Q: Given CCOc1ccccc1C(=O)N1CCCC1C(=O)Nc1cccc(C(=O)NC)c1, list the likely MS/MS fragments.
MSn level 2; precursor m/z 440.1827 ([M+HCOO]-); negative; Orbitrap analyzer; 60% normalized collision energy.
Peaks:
m/z,Intensity,label
41.998,9,CNO-
44.998,16,
67.018,5,C4H3O-
92.050,46,C6H6N-
93.034,9,C6H5O-
114.056,5,
118.029,10,C7H4NO-
139.051,8,C6H7N2O2-
144.045,54,C9H6NO-
149.071,100,C8H9N2O-
161.071,6,C9H9N2O-
162.055,7,C9H8NO2-
172.076,8,C11H10NO-
175.051,25,C9H7N2O2-
175.087,9,C10H11N2O-
177.103,5,C10H13N2O-
190.087,5,C11H12NO2-
215.082,9,C12H11N2O2-
246.124,41,C13H16N3O2-
269.093,6,
